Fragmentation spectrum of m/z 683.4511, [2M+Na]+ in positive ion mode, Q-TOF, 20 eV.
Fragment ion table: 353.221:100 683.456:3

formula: C20H30N2O2
